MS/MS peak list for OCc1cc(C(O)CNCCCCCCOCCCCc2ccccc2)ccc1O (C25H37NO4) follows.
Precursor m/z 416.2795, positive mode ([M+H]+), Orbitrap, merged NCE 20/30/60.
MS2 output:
+++ (30-100%): 91.054 [C7H7+] 232.170 [C15H22NO+]
++ (5-30%): 55.054 [C4H7+] 105.070 [C8H9+] 133.065 [C9H9O+] 248.165 [C15H22NO2+] 380.260 [C25H34NO2+] 398.271 [C25H36NO3+]
